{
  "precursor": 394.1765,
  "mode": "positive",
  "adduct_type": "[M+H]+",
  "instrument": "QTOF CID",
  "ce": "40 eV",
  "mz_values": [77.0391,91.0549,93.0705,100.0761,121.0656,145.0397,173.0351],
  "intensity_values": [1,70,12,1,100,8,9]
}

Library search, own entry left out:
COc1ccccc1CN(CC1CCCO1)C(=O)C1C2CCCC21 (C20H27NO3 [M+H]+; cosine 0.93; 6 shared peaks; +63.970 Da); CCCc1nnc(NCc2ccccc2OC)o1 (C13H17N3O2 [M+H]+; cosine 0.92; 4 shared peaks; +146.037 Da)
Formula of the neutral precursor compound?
C22H23N3O4
Fragment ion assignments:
173.0351 C9H5N2O2+, 145.0397 C8H5N2O+, 121.0656 C8H9O+, 93.0705 C7H9+, 91.0549 C7H7+
Structure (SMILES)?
COc1ccccc1COC1CCN(C(=O)c2n[nH]c3ccccc3c2=O)CC1
